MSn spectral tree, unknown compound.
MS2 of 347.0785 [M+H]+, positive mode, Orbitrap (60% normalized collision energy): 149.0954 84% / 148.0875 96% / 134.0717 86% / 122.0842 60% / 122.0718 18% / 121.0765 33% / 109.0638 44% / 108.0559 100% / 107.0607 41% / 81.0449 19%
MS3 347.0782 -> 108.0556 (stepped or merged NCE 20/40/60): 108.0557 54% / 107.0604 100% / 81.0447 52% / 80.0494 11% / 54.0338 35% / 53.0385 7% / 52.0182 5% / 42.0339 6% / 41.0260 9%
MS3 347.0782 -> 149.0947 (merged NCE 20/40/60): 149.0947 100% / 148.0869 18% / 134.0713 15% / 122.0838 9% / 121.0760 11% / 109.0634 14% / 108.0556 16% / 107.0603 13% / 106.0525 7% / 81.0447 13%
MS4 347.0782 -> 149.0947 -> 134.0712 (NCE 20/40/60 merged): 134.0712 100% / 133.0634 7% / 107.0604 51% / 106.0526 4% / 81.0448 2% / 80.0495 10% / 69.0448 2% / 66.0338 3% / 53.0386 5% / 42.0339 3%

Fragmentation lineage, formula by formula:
C13H14F3N4O2S+ -(C8H8F3NO2S)-> C5H6N3+
C13H14F3N4O2S+ -(C5H3F3NO2S)-> C8H11N3+ -(CH3)-> C7H8N3+
FORMULA: C13H13F3N4O2S
SMILES: O=S(=O)(Nc1cnc(CC2CC2)nc1)c1c[nH]c(C(F)(F)F)c1
